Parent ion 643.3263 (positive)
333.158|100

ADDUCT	[2M+Na]+
NEUTRAL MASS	310.1681
FORMULA	C19H22N2O2
PRECURSOR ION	C38H44N4NaO4+
RDBE	10
INSTRUMENT	Bruker timsTOF Pro 2
COLLISION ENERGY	20/40/60 eV combined
CCS	254.5
